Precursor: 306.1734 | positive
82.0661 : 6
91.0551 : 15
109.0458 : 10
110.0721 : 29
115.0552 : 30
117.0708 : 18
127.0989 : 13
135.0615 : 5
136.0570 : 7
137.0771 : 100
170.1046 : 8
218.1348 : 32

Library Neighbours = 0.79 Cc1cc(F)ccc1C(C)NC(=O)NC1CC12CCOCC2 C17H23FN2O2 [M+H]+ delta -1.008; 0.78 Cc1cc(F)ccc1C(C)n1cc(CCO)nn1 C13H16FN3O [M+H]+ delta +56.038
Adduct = [M+H]+
Candidate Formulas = C14H27NO4S (+0.1 ppm), C14H25ClFN3O (-2.9 ppm), C15H20FN5O (+3.1 ppm), C18H19N5 (+6.8 ppm); 16 CHNOPSFCl formulas within 10 ppm
Formula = C15H20FN5O
Smiles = Cc1cc(F)ccc1C(C)n1cc(C(C)(C)NC(N)=O)nn1
Name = (2-{1-[(1R)-1-(4-fluoro-2-methylphenyl)ethyl]-1H-1,2,3-triazol-4-yl}propan-2-yl)urea
Instrument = Bruker timsTOF Pro 2
Collision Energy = stepped 20/40/60 eV
Ccs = 173.6
